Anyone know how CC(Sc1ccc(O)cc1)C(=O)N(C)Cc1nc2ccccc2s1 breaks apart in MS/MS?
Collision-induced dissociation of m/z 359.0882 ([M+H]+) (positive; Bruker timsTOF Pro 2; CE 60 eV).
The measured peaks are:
strong (>30%): 136.0219 125.0059
medium (5-30%): 153.0366 148.0220 120.0573 119.0498 109.0114 97.0114 94.0415 91.0549
weak (<5%): 104.0501 81.0344
Ion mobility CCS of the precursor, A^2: 175.5
